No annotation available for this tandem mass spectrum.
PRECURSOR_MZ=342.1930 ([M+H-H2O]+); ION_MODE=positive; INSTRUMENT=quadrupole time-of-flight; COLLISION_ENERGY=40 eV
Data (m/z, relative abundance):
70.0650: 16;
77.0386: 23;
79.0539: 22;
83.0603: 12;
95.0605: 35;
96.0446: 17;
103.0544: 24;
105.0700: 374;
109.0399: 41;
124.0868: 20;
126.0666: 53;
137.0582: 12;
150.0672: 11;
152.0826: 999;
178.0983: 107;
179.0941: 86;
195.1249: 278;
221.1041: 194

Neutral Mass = 359.1957
Precursor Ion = C18H24N5O2+
Fragments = 178.0983 C9H12N3O+, 152.0826 C7H10N3O+, 109.0399 C5H5N2O+, 95.0605 C5H7N2+
Formula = C18H25N5O3
Rdbe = 9
Groups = amide, lactam, pyrazole
Smiles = O=C1CCC(C(=O)N(C)Cc2cc(C)on2)C(c2ccnn2C)N1CC
